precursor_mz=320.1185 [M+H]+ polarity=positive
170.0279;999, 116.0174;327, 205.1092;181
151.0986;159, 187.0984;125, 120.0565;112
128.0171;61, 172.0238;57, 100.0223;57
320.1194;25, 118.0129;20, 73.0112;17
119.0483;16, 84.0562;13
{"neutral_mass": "319.1103", "formula": "C14H17N5O2S", "fragments": "205.1092 C10H13N4O+; 170.0279 C7H8NO2S+; 116.0174 C4H6NOS+", "name": "N-[1-(3-cyanopropyl)-1H-pyrazol-3-yl]-3-(4-methyl-2-oxo-2,3-dihydro-1,3-thiazol-3-yl)propanamide", "smiles": "Cc1csc(=O)n1CCC(=O)Nc1ccn(CCCC#N)n1", "instrument": "Bruker timsTOF Pro 2", "collision_energy": "stepped 20/40/60 eV", "ccs": "172.9"}
